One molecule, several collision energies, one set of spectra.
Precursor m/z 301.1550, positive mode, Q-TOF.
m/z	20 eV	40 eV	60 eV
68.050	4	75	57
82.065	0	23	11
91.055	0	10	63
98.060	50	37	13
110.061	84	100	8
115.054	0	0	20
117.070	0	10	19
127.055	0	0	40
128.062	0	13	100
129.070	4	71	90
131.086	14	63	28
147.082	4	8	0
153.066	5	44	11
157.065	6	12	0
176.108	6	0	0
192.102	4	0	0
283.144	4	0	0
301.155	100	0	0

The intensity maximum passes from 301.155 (C17H21N2O3+) at low energy to 128.062 (C10H8+) at high energy.
{"adduct": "[M+H]+", "fragments": "157.065 C11H9O+, 153.066 C7H9N2O2+, 131.086 C10H11+, 129.070 C10H9+, 128.062 C10H8+, 127.055 C10H7+, 117.070 C9H9+, 115.054 C9H7+", "formula": "C17H20N2O3", "smiles": "Cc1noc(C)c1CNC(=O)C1(O)CCc2ccccc2C1"}
